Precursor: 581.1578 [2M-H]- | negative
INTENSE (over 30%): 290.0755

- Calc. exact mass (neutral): 291.0831
- From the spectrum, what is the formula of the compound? C11H12F3N3O3
- Instrument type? Bruker timsTOF Pro 2
- Energy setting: 20 eV
- Collision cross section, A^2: 223.8
